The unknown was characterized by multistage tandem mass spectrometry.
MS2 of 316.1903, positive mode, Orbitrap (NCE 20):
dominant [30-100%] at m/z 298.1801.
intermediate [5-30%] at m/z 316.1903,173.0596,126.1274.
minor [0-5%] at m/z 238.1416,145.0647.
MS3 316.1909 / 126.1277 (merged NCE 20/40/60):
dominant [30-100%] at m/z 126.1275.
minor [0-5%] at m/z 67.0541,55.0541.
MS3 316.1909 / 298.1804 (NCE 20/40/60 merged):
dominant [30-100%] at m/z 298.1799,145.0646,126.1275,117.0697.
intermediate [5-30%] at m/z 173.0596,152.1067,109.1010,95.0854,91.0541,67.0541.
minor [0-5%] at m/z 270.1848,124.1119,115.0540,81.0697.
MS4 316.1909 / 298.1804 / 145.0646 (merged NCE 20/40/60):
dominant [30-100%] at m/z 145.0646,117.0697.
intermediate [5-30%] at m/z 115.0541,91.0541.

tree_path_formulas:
C19H26NO3+, minus C11H10O3 gives C8H16N+
C19H26NO3+, minus H2O gives C19H24NO2+, minus C9H15NO gives C10H9O+
1. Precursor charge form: [M+H]+
2. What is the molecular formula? C19H25NO3
3. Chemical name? Mitiglinide
4. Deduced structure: c1cccc(CC(CC(=O)N2CC3CCCCC3C2)C(=O)O)c1
